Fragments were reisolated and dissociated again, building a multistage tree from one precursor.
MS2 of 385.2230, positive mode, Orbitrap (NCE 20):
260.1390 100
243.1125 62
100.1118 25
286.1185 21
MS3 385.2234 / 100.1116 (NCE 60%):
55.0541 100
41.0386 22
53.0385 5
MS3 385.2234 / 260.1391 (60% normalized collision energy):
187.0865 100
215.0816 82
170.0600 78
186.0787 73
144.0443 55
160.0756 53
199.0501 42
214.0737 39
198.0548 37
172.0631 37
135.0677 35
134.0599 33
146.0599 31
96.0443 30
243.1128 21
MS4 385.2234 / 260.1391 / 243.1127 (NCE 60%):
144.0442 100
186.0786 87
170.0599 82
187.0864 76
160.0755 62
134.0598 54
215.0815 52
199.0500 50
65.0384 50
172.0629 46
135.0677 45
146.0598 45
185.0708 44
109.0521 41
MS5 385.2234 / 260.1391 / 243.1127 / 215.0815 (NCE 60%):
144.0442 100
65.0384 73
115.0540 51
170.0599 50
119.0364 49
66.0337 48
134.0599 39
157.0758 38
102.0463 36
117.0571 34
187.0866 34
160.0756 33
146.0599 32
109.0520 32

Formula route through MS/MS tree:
C21H29N4O3+, minus C15H15N3O3 gives C6H14N+
C21H29N4O3+, minus C7H11NO gives C14H18N3O2+, minus H3N gives C14H15N2O2+, minus C2H4 gives C12H11N2O2+
Fragmented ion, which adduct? [M+H]+
Formula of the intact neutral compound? C21H28N4O3
Structure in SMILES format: CCOc1ccc(-c2ccc(=O)n(CCNC(=O)NC3CCCCC3)n2)cc1
